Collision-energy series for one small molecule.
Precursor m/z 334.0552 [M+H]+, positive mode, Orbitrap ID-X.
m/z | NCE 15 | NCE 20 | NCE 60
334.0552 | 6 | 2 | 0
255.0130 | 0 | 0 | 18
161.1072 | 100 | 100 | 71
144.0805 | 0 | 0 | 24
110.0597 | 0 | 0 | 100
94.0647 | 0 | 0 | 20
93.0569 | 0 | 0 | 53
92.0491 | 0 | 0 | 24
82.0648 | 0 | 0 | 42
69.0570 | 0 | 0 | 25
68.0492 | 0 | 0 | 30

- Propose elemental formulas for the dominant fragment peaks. 255.0130 C10H12BrN2O+; 161.1072 C10H13N2+; 144.0805 C10H10N+; 94.0647 C6H8N+; 93.0569 C6H7N+; 92.0491 C6H6N+; 82.0648 C5H8N+; 69.0570 C4H7N+
- Which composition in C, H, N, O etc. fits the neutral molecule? C15H16BrN3O
- Compound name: 3-bromo-4-({1-[(pyridin-2-yl)methyl]pyrrolidin-3-yl}oxy)pyridine
- Resolved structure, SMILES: Brc1cnccc1OC1CCN(Cc2ccccn2)C1
